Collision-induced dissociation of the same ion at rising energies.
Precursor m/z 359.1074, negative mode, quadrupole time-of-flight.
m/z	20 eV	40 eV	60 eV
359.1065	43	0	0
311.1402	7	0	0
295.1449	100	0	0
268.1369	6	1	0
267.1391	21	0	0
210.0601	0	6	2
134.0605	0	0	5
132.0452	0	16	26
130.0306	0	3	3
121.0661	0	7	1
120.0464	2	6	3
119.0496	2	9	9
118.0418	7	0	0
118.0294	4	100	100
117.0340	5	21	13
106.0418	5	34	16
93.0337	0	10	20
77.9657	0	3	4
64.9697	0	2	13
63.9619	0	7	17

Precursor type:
[M-H]-
Propose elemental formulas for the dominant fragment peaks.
132.0452 C8H6NO-; 118.0294 C7H4NO-; 117.0340 C8H5O-; 106.0418 C7H6O-; 93.0337 C6H5O-; 64.9697 HO2S-; 63.9619 O2S-
Which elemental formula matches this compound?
C18H20N2O4S
Annotated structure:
CCOc1cccc(C(C)NS(=O)(=O)Cc2noc3ccccc23)c1
Library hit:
1-(1,2-benzoxazol-3-yl)-N-[1-(3-ethoxyphenyl)ethyl]methanesulfonamide
